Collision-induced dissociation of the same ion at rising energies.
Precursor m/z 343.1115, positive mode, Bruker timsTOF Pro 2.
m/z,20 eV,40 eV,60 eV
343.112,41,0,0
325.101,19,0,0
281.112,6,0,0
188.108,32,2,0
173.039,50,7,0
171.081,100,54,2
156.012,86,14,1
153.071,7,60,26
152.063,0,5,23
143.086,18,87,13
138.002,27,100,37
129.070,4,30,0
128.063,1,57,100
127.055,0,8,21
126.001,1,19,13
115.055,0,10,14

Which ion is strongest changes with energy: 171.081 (C12H11O+) at the low end, 128.063 (C10H8+) at the high end.
adduct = [M+H]+
fragments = 325.101 C18H17N2O2S+; 188.108 C12H14NO+; 171.081 C12H11O+; 156.012 C6H6NO2S+; 153.071 C12H9+; 152.063 C12H8+; 143.086 C11H11+; 138.002 C6H4NOS+
formula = C18H18N2O3S
smiles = n1c(C(=O)O)csc1CCNC(=O)C1CC12CCc1ccccc12
